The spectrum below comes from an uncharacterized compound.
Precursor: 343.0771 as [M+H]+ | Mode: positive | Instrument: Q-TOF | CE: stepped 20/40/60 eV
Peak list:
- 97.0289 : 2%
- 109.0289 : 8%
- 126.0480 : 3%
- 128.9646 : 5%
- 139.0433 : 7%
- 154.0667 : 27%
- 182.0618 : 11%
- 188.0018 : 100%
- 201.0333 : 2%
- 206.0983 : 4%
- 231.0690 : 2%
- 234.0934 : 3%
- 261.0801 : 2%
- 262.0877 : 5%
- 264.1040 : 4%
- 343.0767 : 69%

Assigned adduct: [M+H]+. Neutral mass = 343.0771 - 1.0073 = 342.0698 Da.
Accurate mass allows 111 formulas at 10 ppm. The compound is C14H15FN2O5S (+3.7 ppm, 8 rings plus double bonds).
Interpretation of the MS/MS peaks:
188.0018 C6H6NO4S+, loss of C8H10FNO
182.0618 C9H9FNO2+, loss of C5H7NO3S
154.0667 C8H9FNO+, loss of C6H7NO4S
128.9646 C4HO3S+, loss of C10H15FN2O2
109.0289 C6H5O2+, loss of C8H11FN2O3S
Cleavage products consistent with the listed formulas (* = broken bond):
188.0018 *C(=O)c1cc(S(N)(=O)=O)oc1C
182.0618 *C(=O)N(C)c1ccc(OC)c(F)c1
154.0667 *N(C)c1ccc(OC)c(F)c1
109.0289 *C(=O)c1cc(*)oc1C
Compound: COc1ccc(N(C)C(=O)c2cc(S(N)(=O)=O)oc2C)cc1F; Formula: C14H15FN2O5S
